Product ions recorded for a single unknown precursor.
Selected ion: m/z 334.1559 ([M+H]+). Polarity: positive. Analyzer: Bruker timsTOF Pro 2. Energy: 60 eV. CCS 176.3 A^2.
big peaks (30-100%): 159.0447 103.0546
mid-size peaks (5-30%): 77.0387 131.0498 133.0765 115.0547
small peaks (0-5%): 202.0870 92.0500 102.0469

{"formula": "C20H19N3O2", "smiles": "Cc1c(C(=O)NCCn2c(C)nc3ccccc32)oc2ccccc12"}
